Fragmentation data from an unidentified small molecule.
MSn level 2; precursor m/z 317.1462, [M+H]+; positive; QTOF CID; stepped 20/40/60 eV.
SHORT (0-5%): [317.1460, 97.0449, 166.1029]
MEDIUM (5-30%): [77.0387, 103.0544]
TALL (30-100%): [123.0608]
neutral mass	316.1387
precursor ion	C18H19F2N2O+
formula	C18H18F2N2O
rdbe	10
smiles	c1(N2CCC(NCc3ccc(F)c(C)c3)C2=O)ccccc1F
name	3-{[(4-fluoro-3-methylphenyl)methyl]amino}-1-(2-fluorophenyl)pyrrolidin-2-one
